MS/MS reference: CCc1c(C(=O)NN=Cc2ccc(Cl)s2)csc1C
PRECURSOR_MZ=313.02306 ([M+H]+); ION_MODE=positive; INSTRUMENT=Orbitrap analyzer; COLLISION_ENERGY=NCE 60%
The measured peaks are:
major (>30%): 97.01030 / 99.02599 / 125.04170 / 143.96686 / 153.03679
moderate (5-30%): 91.05396 / 108.99783 / 135.02612
